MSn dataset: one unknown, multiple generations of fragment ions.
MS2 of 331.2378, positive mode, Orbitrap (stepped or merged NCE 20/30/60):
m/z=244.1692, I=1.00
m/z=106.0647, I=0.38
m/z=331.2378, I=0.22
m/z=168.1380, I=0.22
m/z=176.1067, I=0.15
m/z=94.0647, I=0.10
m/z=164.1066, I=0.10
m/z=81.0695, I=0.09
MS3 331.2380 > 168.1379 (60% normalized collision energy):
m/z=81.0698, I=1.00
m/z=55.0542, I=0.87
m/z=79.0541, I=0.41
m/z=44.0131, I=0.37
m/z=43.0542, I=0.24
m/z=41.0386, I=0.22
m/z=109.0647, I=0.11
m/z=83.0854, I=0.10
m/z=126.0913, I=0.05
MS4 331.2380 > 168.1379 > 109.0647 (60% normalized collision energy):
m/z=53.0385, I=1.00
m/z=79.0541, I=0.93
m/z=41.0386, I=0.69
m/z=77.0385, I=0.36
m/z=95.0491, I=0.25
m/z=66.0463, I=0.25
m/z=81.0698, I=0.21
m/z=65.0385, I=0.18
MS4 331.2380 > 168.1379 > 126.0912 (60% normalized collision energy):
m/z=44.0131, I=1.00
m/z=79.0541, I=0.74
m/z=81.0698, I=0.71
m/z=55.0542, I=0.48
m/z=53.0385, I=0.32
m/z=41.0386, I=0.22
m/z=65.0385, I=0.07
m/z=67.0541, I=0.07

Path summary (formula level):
C20H31N2O2+ -(C10H13NO)-> C10H18NO+ -(C3H9N)-> C7H9O+
C20H31N2O2+ -(C10H13NO)-> C10H18NO+ -(C3H6)-> C7H12NO+
Q: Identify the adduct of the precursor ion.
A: [M+H]+
Q: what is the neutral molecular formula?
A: C20H30N2O2
Q: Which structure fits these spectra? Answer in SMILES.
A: CC(C)NC(=O)C1(c2ccc(NC(=O)C(C)C)cc2)CCCCC1
